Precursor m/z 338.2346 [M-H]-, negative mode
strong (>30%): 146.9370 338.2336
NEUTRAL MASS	339.2423
FORMULA	C20H29N5
INSTRUMENT	Orbitrap ID-X
COLLISION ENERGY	20% (normalized)
